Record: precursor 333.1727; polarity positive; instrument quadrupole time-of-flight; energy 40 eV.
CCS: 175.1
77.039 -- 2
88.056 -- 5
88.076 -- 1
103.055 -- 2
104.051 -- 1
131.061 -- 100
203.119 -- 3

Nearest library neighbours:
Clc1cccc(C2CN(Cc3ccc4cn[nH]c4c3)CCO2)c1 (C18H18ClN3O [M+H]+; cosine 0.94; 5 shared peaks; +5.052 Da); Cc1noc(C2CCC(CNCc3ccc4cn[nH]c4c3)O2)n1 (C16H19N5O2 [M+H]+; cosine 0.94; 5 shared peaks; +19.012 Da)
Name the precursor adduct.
[M+H]+
exact_mass_neutral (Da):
332.1649
Which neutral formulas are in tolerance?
C9H23ClF2N8O (+0.8 ppm), C16H28O5S (-1.0 ppm), C17H21FN4O2 (+1.7 ppm), C12H27F2N2O4P (-6.7 ppm), C13H27ClF2N2O3 (-7.2 ppm); 42 CHNOPSFCl formulas within 10 ppm
What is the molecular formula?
C17H21FN4O2
Write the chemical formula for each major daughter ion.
203.119 C9H16FN2O2+, 131.061 C5H8FN2O+, 88.056 C4H7FN+
Diagnostic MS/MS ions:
77.039 = phenyl
Detected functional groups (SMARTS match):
amide; tertiary amine; benzene ring; morpholine; pyrrolidine; pyrazole
Structure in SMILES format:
C1COCCN1C(=O)C1CC(F)CN1Cc1ccc2cn[nH]c2c1
